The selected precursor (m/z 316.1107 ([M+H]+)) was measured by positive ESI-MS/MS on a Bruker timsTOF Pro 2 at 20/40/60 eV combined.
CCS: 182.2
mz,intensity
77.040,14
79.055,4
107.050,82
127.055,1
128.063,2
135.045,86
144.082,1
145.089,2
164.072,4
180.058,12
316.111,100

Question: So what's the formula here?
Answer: C18H18ClNO2
Question: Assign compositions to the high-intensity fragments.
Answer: 180.058 C10H11ClN+; 164.072 C9H10NO2+; 135.045 C8H7O2+; 107.050 C7H7O+; 77.040 C6H5+
Question: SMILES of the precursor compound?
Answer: N1(Cc2ccc(C(=O)O)cc2)CCC(c2ccc(Cl)cc2)C1
Question: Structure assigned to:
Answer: 4-{[3-(4-chlorophenyl)pyrrolidin-1-yl]methyl}benzoic acid
